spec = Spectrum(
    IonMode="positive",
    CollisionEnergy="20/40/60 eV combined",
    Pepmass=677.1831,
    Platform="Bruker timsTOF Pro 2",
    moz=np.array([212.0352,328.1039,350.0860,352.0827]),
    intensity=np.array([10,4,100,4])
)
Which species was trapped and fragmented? [2M+Na]+. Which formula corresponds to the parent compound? C15H21NO3S2. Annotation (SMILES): CC1(C)CN(C(=O)CC2CCS(=O)(=O)C2)C1c1cccs1.
